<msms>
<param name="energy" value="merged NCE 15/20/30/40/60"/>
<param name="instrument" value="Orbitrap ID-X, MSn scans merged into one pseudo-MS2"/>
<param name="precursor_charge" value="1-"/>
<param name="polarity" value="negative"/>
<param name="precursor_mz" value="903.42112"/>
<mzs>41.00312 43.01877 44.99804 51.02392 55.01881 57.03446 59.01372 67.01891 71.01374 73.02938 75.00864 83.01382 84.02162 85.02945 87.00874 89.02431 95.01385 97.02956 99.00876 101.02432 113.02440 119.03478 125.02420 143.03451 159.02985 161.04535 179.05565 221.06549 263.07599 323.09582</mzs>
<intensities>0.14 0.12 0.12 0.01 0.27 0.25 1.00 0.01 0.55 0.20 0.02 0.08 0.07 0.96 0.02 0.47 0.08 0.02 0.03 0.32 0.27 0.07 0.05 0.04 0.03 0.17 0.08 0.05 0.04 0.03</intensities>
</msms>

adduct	[M+HCOO]-
neutral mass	858.4249
formula	C42H66O18
precursor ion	C43H67O20-
diagnostic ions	113.02440 = hexuronic-acid or hexose ring fragment; 59.01372 = acetate or sugar cross-ring ion
np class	Terpenoids; Steroids; Cardenolides
smiles	COC1C(O)C(OC2CCC3(C)C(CCC4C3CCC3(C)C(C5=CC(=O)OC5)CCC43O)C2)OC(C)C1OC1OC(COC2OC(CO)C(O)C(O)C2O)C(O)C(O)C1O
name	Thevetin B
reported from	Thevetia peruviana, Thevetia neriifolia and others
